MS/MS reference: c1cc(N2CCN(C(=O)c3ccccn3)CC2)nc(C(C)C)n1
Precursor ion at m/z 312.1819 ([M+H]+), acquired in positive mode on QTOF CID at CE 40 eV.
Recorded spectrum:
- MAJOR, above 30% of base peak: 78.035 [C5H4N+],106.029 [C6H4NO+],145.077 [C9H9N2+],164.119 [C9H14N3+],175.088 [C10H11N2O+],312.183 [C17H22N5O+]
- MODERATE, 5-30%: 105.045 [C6H5N2+]
CCS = 178.5
